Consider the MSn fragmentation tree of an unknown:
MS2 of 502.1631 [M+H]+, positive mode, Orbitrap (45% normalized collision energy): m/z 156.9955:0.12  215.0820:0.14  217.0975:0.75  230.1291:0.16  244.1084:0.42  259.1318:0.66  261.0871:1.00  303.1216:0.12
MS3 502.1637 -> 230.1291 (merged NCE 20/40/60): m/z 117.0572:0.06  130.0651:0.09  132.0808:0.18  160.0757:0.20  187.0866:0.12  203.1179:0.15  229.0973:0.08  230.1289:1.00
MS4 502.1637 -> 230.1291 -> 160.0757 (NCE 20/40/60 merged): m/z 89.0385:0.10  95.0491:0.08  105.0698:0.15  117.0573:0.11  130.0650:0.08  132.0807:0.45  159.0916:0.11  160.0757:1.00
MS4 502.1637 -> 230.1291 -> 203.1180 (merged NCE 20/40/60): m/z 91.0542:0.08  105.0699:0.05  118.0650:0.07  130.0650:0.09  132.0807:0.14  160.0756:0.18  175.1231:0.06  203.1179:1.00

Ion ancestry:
C24H28N3O7S+ -(C11H12O6S)-> C13H16N3O+ -(C3H6N2)-> C10H10NO+
C24H28N3O7S+ -(C11H12O6S)-> C13H16N3O+ -(CHN)-> C12H15N2O+
{"formula": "C24H27N3O7S", "smiles": "CC(C)Oc1ccc(S(=O)(=O)N2CCN(c3ccc(-c4ncco4)c(OCC(=O)O)c3)CC2)cc1", "name": "Asapiprant"}
